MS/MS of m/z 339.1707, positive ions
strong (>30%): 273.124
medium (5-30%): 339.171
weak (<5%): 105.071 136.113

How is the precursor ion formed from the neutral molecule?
[M+H]+
Write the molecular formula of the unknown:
C20H22N2O3
Assign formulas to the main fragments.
273.124 C15H17N2O3+, 105.071 C8H9+
Assigned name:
2-{3,5-dioxo-4-azatricyclo[5.2.1.0,2,6]dec-8-en-4-yl}-N-methyl-N-(2-phenylethyl)acetamide
Assigned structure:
C(Cc1ccccc1)N(C)C(=O)CN1C(=O)C2C3C=CC(C3)C2C1=O
Instrument:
Bruker timsTOF Pro 2
Which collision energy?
20 eV
CCS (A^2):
175.5
